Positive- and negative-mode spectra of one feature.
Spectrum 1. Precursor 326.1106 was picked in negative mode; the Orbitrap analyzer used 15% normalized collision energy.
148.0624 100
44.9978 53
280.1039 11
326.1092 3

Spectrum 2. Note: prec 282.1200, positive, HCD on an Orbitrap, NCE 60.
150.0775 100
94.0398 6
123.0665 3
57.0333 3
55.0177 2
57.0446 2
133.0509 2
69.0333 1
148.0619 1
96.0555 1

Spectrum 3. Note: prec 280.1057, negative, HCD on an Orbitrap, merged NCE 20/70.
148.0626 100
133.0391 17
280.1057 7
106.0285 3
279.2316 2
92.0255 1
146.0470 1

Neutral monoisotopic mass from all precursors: 281.1124 from 326.1106 as [M+HCOO]-; 281.1127 from 282.1200 as [M+H]+; 281.1130 from 280.1057 as [M-H]-.
Candidate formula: C11H15N5O4. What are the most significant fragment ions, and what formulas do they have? from the [M-H]- precursor, 148.0626 C6H6N5-; 133.0391 C5H3N5-. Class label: Purine nucleosides. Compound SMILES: c1(NC)ncnc2c1ncn2C1OC(CO)C(O)C1O. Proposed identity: N6-Methyladenosine.
